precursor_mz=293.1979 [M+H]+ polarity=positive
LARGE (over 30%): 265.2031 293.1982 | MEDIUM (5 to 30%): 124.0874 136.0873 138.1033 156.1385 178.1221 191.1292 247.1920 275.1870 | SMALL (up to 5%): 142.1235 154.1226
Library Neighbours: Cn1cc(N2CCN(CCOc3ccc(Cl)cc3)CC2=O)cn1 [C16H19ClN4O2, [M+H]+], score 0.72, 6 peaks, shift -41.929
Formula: C15H24N4O2
Fragments: 265.2031 C14H25N4O+; 247.1920 C14H23N4+; 191.1292 C10H15N4+; 178.1221 C11H16NO+; 138.1033 C7H12N3+
Smiles: Cn1cc(N2CCN(CC3CCC(C)(C)O3)CC2=O)cn1
Name: 4-[(5,5-dimethyloxolan-2-yl)methyl]-1-(1-methyl-1H-pyrazol-4-yl)piperazin-2-one
Instrument: Bruker timsTOF Pro 2
Collision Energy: 20 eV
Ccs: 176.0
